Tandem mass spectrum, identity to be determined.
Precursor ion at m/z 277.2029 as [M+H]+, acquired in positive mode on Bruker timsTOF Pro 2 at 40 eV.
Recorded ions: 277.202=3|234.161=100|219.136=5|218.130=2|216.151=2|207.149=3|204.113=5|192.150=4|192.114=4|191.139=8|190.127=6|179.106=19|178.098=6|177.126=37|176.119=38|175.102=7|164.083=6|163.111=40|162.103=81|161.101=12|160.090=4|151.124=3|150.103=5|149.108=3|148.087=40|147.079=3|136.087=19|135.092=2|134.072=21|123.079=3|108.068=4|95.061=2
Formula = C15H24N4O
Smiles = CC1CN(c2ncnc3c2CN(C)CC3)CC(C)(C)O1
Name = 2,2,6-trimethyl-4-{6-methyl-5H,6H,7H,8H-pyrido[4,3-d]pyrimidin-4-yl}morpholine
